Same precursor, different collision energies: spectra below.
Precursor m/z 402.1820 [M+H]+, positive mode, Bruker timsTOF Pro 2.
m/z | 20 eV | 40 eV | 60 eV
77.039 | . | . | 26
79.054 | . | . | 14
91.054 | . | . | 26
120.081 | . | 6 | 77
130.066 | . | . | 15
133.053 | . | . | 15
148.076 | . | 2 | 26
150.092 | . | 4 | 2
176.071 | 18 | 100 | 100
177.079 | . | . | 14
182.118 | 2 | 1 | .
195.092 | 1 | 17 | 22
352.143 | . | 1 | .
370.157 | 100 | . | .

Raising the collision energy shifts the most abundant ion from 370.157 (C20H21FN3O3+) to 176.071 (C10H10NO2+).
- Can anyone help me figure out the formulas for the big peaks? 370.157 C20H21FN3O3+, 177.079 C10H11NO2+, 176.071 C10H10NO2+, 148.076 C9H10NO+, 130.066 C9H8N+, 120.081 C8H10N+, 77.039 C6H5+
- Write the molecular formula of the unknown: C21H24FN3O4
- Identify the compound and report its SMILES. CCCc1c(C(=O)Nc2ccc(F)c(N3CCCC3=O)c2)[nH]c(C)c1C(=O)OC
